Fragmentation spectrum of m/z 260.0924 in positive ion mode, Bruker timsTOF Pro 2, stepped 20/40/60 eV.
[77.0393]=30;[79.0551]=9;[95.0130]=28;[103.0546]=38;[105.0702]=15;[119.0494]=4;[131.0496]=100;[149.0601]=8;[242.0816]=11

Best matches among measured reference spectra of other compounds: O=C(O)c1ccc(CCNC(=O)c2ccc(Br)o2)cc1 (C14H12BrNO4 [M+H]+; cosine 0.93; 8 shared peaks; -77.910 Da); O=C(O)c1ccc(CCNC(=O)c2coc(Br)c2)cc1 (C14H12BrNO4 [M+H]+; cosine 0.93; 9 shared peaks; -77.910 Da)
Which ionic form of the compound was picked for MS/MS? [M+H]+
Neutral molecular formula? C14H13NO4
Proposed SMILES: N(CCc1ccc(C(=O)O)cc1)C(=O)c1ccoc1
